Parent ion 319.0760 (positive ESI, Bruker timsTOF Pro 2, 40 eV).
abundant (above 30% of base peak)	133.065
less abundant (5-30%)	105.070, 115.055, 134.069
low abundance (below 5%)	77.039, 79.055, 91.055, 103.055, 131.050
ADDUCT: [M+H]+
FORMULA: C15H14N2O4S
SMILES: c12ccccc1C(C(=O)NCc1nc(C(=O)O)cs1)OCC2
